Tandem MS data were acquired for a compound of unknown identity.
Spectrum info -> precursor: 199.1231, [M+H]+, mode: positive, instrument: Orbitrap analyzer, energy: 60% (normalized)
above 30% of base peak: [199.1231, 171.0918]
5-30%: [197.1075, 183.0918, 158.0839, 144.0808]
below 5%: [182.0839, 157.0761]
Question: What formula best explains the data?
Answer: C13H14N2
Question: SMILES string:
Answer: c12c(nc3ccccc3c1N)CCCC2
Question: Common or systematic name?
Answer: Tacrine
